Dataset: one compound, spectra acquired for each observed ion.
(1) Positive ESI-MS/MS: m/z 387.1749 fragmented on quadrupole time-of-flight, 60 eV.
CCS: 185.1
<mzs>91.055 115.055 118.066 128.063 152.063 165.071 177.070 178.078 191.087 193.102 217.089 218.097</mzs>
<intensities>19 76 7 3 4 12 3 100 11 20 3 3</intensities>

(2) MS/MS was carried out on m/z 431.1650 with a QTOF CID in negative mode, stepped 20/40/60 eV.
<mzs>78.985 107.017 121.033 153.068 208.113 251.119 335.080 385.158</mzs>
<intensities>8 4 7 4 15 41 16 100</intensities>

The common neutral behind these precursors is 386.1676 from 387.1749 as [M+H]+; 386.1668 from 431.1650 as [M+HCOO]-.
1. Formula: C21H26N2O3S
2. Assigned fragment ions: from the [M+HCOO]- precursor, 385.158 C21H25N2O3S-, 251.119 C16H15N2O-, 208.113 C15H14N-, 121.033 C4H9O2S-, 78.985 CH3O2S-
3. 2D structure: CC(C)S(=O)(=O)CCNC(=O)N1Cc2ccccc2C(c2ccccc2)C1
4. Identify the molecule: 4-phenyl-N-[2-(propane-2-sulfonyl)ethyl]-1,2,3,4-tetrahydroisoquinoline-2-carboxamide
